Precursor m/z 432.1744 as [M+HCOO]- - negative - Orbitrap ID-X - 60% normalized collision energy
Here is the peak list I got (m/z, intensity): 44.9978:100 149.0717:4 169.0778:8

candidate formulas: C21H23F2N3O2 (+0.9 ppm), C18H24F3N3O3 (-2.0 ppm), C20H28ClF2NO2 (-3.8 ppm); 43 CHNOPSFCl formulas within 5 ppm
formula: C18H24F3N3O3
fragments: 169.0778 C8H10FN2O-; 149.0717 C8H9N2O-
rdbe: 7
smiles: O=C(NC1CCN(C(=O)c2ccoc2)CC1)C1CCCN(CC(F)(F)F)C1
